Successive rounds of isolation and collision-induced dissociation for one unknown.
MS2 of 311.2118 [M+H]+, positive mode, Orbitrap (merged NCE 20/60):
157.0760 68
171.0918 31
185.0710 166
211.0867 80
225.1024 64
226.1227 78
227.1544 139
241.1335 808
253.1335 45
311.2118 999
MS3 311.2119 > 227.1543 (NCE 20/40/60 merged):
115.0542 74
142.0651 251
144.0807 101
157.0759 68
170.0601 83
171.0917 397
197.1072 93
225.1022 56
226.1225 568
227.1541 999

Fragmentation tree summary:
C20H27N2O+ -(C5H8O)-> C15H19N2+
Which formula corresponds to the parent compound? C20H26N2O. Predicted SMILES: CCCCCNc1c2c(nc3ccccc13)CC(C)(C)CC2=O.
